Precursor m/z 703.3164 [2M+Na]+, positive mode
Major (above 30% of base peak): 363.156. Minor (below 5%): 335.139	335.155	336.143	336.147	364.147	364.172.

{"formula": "C17H20N6O2", "smiles": "O=C(NC1CC1)c1ccc(CN(C(=O)Cn2cnnn2)C2CC2)cc1", "instrument": "Bruker timsTOF Pro 2", "collision_energy": "40 eV", "ccs": "257.8"}
